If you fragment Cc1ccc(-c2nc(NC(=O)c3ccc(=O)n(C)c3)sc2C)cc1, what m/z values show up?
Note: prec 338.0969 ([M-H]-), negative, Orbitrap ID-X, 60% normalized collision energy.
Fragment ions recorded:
strong (>30%): 41.998 176.045
medium (5-30%): 133.040
weak (<5%): 108.045 288.077
